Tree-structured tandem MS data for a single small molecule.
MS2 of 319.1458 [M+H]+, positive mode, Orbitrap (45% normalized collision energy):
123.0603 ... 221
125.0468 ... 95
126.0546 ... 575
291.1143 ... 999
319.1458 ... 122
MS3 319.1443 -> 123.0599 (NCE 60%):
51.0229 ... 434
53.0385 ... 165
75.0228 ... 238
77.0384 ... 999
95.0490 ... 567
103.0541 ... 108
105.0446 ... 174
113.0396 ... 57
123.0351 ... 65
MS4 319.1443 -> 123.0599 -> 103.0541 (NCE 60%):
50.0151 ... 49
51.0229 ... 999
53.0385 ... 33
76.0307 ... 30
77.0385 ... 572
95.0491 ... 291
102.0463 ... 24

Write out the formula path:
C17H20FN2O3+ -(C9H12N2O3)-> C8H8F+ -(FH)-> C8H7+
Question: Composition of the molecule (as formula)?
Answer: C17H19FN2O3
Question: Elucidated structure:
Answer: CCOc1cn(C)c(C(=O)NCCc2ccc(F)cc2)cc1=O
